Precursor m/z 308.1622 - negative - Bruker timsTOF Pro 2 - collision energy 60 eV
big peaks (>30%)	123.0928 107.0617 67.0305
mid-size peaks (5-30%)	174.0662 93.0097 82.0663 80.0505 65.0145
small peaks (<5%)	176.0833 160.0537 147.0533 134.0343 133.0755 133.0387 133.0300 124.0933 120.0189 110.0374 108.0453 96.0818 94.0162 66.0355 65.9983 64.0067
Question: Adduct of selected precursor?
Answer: [M-H]-
Question: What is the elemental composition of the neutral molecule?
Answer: C15H23N3O4
Question: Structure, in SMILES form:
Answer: COC1CC(CC(=O)O)N(C(=O)c2cnn(C(C)(C)C)c2)C1
Question: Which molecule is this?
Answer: 2-[1-(1-tert-butyl-1H-pyrazole-4-carbonyl)-4-methoxypyrrolidin-2-yl]acetic acid
